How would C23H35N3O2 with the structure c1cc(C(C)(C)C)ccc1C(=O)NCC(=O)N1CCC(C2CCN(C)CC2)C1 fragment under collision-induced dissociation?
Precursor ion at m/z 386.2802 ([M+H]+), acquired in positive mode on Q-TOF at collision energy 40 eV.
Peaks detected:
138.1283 / 0.02 (C9H16N+)
146.0730 / 0.02
152.1441 / 0.09 (C10H18N+)
161.0968 / 1.00 (C11H13O+)
167.1544 / 0.02 (C10H19N2+)
169.1705 / 0.82 (C10H21N2+)
179.1548 / 0.04 (C11H19N2+)
218.1178 / 0.04 (C13H16NO2+)
368.2701 / 0.02 (C23H34N3O+)
386.2801 / 0.09 (C23H36N3O2+)
CCS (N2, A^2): 197.3
